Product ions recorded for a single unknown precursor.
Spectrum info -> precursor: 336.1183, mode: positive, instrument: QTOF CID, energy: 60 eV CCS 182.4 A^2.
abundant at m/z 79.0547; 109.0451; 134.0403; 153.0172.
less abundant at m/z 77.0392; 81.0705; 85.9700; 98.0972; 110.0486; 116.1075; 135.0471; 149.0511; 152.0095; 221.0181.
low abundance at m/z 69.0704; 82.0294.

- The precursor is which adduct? [M+H]+
- Which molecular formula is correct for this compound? C16H18FN3O2S
- Can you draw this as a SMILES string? N1(C(=O)Nc2ncc(-c3ccccc3F)s2)CCC(CO)CC1
